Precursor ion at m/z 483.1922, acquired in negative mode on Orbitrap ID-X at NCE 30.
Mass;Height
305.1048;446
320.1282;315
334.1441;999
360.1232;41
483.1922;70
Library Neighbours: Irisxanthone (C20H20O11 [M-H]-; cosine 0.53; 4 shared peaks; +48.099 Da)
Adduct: [M-H]-
Formula: C29H28N2O5
Fragments: 360.1232 C22H18NO4-; 334.1441 C21H20NO3-; 320.1282 C20H18NO3-; 305.1048 C19H15NO3-
Smiles: CCOc1ccc2c(c1)c(=O)c(C(=O)c1ccc(CC)cc1)cn2CC(=O)Nc1ccccc1OC
